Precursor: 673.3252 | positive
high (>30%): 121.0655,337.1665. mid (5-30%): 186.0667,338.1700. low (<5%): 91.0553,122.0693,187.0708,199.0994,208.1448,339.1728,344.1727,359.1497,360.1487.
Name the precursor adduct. [2M+H]+. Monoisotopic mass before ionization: 336.1586. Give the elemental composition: C19H20N4O2. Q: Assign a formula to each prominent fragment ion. 337.1665 C19H21N4O2+; 186.0667 C10H8N3O+; 121.0655 C8H9O+. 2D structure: O=C(c1ccc(-c2ncn(C)n2)cc1)N(C)Cc1cccc(OC)c1. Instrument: Bruker timsTOF Pro 2. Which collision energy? stepped 20/40/60 eV. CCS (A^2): 266.9.
